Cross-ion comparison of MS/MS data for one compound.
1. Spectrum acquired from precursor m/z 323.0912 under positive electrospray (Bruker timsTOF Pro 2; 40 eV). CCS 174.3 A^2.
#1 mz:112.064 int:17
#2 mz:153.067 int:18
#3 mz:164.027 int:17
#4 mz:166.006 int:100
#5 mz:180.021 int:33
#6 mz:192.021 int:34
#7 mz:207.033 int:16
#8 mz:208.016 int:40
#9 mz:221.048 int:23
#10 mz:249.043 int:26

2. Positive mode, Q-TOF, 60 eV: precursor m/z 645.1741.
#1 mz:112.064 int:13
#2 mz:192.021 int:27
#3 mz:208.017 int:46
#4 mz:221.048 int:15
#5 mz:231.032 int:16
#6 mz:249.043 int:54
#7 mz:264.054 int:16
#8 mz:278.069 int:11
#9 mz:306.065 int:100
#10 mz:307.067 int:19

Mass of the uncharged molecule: 322.0839 from 323.0912 as [M+H]+, 322.0834 from 645.1741 as [2M+H]+.
From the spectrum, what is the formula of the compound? C14H15ClN4O3. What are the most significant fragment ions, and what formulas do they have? from the [M+H]+ precursor, 249.043 C12H10ClN2O2+; 166.006 C8H5ClNO+; 153.067 C7H9N2O2+; 112.064 C5H8N2O+. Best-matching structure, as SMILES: Cn1c(CNc2cc(Cl)ccc2C(N)=O)cc(=O)n(C)c1=O.
